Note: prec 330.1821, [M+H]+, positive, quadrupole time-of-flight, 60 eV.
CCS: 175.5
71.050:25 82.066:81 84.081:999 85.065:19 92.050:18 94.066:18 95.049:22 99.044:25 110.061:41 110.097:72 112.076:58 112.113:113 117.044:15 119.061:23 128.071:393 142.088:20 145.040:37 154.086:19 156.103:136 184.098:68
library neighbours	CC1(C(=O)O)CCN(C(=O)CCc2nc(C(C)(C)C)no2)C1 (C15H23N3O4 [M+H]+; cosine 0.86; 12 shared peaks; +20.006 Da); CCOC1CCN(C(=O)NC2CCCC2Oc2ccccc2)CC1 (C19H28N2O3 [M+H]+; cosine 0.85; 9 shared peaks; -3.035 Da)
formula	C18H23N3O3
precursor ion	C18H24N3O3+
smiles	CCOC(=O)C1CCCN(C(=O)CCn2cnc3ccccc32)C1
